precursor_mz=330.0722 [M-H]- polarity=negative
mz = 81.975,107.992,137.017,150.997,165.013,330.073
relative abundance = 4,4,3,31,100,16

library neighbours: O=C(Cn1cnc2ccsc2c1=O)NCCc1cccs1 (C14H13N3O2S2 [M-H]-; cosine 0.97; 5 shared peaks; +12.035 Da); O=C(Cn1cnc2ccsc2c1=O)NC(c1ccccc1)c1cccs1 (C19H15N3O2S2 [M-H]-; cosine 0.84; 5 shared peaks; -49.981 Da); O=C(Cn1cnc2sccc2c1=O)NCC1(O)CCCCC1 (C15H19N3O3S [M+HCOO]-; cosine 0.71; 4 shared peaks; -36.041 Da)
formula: C16H14FN3O2S
fragments: 165.013 C7H5N2OS-, 150.997 C6H3N2OS-, 137.017 C6H5N2S-
rdbe: 11
smiles: O=C(Cn1cnc2ccsc2c1=O)NCCc1ccc(F)cc1
instrument: Bruker timsTOF Pro 2
collision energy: stepped 20/40/60 eV
ccs: 177.3
